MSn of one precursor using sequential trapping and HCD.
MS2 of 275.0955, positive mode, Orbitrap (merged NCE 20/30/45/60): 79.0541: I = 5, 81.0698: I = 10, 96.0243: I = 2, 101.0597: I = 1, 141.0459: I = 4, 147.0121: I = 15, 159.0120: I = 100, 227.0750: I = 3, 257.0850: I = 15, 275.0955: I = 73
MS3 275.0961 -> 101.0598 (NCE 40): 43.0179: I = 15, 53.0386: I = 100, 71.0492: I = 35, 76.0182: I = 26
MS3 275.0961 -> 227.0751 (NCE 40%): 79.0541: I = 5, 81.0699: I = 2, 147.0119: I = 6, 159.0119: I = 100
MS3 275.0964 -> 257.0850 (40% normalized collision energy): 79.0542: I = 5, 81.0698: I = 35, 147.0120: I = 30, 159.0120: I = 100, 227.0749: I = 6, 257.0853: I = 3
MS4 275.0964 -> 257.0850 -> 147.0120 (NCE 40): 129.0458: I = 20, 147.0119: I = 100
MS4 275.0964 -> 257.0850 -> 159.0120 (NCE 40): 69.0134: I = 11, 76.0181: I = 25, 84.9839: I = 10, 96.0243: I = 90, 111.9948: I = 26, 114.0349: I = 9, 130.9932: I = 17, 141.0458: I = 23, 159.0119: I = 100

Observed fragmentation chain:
C12H17ClFN2O2+ -(C7H8ClFN2)-> C5H9O2+
C12H17ClFN2O2+ -(CH4O2)-> C11H13ClFN2+
C12H17ClFN2O2+ -(H2O)-> C12H15ClFN2O+ -(C7H10O)-> C5H5ClFN2+
C12H17ClFN2O2+ -(H2O)-> C12H15ClFN2O+ -(C6H10O)-> C6H5ClFN2+
Q: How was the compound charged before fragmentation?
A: [M+H]+
Q: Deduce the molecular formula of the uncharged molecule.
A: C12H16ClFN2O2
Q: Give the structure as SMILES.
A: OC1(CCNc2c(F)cncc2Cl)CCOCC1
